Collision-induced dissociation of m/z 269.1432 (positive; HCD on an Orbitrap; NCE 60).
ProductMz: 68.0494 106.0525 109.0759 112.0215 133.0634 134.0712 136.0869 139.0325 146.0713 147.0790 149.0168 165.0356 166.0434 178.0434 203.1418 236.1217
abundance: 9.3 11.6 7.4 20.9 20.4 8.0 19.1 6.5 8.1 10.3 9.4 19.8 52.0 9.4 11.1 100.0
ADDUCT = [M+H]+
FORMULA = C12H20N4OS
FRAGMENTS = 166.0434 C7H8N3S+, 165.0356 C7H7N3S+, 136.0869 C7H10N3+, 133.0634 C7H7N3+, 106.0525 C6H6N2+
SMILES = CC(C)CCNc1ncnc2c1S(=N)(=O)CCC2
